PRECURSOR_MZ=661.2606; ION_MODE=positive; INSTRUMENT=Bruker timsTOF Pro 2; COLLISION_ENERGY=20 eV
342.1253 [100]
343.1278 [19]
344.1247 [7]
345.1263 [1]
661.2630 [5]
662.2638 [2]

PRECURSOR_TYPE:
[2M+Na]+
Exact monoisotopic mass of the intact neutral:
319.1354
Neutral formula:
C16H21N3O2S
